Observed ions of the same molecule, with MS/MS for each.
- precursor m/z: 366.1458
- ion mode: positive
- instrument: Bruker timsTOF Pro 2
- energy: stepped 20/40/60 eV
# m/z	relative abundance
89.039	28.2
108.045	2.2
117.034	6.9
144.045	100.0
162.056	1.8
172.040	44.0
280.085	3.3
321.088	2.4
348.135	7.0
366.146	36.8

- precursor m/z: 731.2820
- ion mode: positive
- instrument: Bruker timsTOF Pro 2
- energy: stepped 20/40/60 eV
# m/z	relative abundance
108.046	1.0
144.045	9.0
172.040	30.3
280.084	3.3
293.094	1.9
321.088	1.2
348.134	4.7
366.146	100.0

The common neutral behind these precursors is 365.1385 from 366.1458 as [M+H]+; 365.1374 from 731.2820 as [2M+H]+.
1. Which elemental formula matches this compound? C20H19N3O4
2. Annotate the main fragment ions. from the [2M+H]+ precursor, 366.146 C20H20N3O4+, 348.134 C20H18N3O3+, 172.040 C10H6NO2+, 144.045 C9H6NO+
3. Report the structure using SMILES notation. CN(C)C(=O)COc1ccc(NC(=O)c2cc3ccccc3c(=O)[nH]2)cc1
